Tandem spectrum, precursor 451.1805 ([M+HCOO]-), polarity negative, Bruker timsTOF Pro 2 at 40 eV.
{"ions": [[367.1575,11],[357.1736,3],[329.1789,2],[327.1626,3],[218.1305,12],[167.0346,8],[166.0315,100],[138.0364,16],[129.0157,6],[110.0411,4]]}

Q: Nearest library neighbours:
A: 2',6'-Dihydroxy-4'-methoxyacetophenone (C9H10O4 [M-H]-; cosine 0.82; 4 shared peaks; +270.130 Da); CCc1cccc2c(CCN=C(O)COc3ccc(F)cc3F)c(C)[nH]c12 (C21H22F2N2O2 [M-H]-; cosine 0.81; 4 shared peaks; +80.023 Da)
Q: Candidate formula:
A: C20H24F2N4O3
Q: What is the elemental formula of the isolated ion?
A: C21H25F2N4O5-
Q: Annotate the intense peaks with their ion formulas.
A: 367.1575 C20H20FN4O2-; 166.0315 C8H5FNO2-; 138.0364 C7H5FNO-
Q: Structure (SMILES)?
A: CC(C)NC(=O)c1cnn2c1CC(CNC(=O)COc1ccc(F)cc1F)CC2
